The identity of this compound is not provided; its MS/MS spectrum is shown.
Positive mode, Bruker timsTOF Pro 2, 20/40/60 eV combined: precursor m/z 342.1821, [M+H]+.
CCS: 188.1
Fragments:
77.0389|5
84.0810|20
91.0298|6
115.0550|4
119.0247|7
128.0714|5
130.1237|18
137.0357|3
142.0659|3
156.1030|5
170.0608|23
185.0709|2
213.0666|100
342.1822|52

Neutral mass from [M+H]+: 342.1821 - 1.0073 = 341.1748 Da.
41 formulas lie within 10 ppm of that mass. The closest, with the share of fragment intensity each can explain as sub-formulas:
C19H23N3O3 +2.6 ppm, 99%
C9H21F2N9O3 +3.8 ppm, 86%
C14H24ClN7O +5.1 ppm, 81%
C13H24N7O2P +5.6 ppm, 89%
Most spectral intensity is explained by C19H23N3O3; it sits at +2.6 ppm with RDBE 10.
Formulas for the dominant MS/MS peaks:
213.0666 C12H9N2O2+, loss of C7H15NO
170.0608 C11H8NO+, loss of C8H16N2O2
130.1237 C7H16NO+, loss of C12H8N2O2
119.0247 C6H3N2O+, loss of C13H21NO2
84.0810 C5H10N+, loss of C14H14N2O3; tetrahydropyridinium (piperidine type)
Which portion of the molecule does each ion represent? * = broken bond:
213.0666 *C(=O)Nc1cccc(Oc2ccccc2)n1
170.0608 *c1cccc(Oc2ccccc2)n1
130.1237 *N1CCC(OCC)CC1
119.0247 *C(=O)Nc1cccc(*)n1
The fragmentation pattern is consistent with CCOC1CCN(C(=O)Nc2cccc(Oc3ccccc3)n2)CC1, formula C19H23N3O3.
